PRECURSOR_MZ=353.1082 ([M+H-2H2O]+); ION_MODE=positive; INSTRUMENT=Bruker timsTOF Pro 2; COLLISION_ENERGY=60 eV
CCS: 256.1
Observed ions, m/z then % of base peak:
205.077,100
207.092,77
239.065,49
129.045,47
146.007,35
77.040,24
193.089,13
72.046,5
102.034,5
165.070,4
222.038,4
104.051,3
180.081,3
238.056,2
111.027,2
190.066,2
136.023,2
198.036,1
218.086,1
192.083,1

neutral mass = 388.1235
precursor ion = C20H15F2N2O2+
fragments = 222.038 C11H6F2NO2+, 205.077 C11H10FN2O+, 72.046 C3H6NO+
formula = C20H18F2N2O4
rdbe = 12
groups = lactone, amide, benzene ring
smiles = CNC(=O)CN(Cc1ccc(C(F)F)cc1)C(=O)c1cccc2c1OC(=O)C2
